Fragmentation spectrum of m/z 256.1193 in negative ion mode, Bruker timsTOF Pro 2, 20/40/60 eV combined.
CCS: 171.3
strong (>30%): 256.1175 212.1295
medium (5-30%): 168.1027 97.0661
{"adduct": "[M-H]-", "formula": "C12H19NO5", "precursor_ion": "C12H18NO5-", "fragments": "212.1295 C11H18NO3-; 168.1027 C9H14NO2-; 97.0661 C6H9O-", "smiles": "O=C(O)CC1CCCCN1C(=O)C1COCCO1"}
